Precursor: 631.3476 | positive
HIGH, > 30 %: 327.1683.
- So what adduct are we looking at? [2M+Na]+
- Give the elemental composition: C17H24N2O3
- Formula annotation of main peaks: 327.1683 C17H24N2NaO3+
- MS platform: Bruker timsTOF Pro 2
- Energy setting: 20 eV
- Collision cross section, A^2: 256.8
